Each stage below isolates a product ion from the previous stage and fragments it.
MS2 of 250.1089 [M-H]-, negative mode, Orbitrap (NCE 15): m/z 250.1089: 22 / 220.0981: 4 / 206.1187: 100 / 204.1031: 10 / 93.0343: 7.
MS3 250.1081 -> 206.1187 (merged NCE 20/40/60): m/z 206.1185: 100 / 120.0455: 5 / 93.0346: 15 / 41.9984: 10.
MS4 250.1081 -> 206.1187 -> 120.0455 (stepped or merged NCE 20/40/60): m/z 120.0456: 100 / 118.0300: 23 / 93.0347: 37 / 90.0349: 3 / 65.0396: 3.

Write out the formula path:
C13H16NO4- -(CO2)-> C12H16NO2- -(C5H10O)-> C7H6NO-
What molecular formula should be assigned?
C13H17NO4
Tentative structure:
CC(C)(C)C(=O)NC(C(=O)O)c1ccc(O)cc1
